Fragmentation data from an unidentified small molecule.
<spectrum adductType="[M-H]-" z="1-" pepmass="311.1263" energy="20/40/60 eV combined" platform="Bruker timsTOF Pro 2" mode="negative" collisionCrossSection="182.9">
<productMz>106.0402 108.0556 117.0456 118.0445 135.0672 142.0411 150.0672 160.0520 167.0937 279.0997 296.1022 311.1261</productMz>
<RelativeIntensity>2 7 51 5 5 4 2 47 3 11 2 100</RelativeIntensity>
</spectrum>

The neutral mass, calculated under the [M-H]- assumption, is 311.1263 + 1.0073 = 312.1336 Da.
10 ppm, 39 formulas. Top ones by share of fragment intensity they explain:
C15H16N6O2 +0.3 ppm, 89%
C10H17ClN10 +3.1 ppm, 82%
C12H17FN6O3 -3.3 ppm, 80%
C13H21N4O3P -5.0 ppm, 80%
Result: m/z 279.0997 explained (C14H11N6O-, C15H16N6O2); not explained (C10H17ClN10).
Of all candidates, C15H16N6O2 explains the product ions best (+0.3 ppm, RDBE 11).
Key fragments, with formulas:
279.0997 C14H11N6O-, loss of methanol (CH4O)
167.0937 C7H11N4O-, loss of C8H4N2O
160.0520 C8H6N3O-, loss of C7H9N3O
142.0411 C8H4N3-, loss of C7H11N3O2
135.0672 C6H7N4-, loss of C9H8N2O2
117.0456 C7H5N2-, loss of C8H10N4O2
108.0556 C5H6N3-, loss of C10H9N3O2
Matched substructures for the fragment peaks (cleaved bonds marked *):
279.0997 *C1CC(c2ncn[nH]2)N(C(=O)c2cc3cnccc3[nH]2)C1
167.0937 *N1CC(OC)CC1c1ncn[nH]1
160.0520 *N(*)C(=O)c1cc2cnccc2[nH]1
135.0672 *C1CC(c2ncn[nH]2)N(*)C1
In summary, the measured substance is COC1CC(c2ncn[nH]2)N(C(=O)c2cc3cnccc3[nH]2)C1, of composition C15H16N6O2.
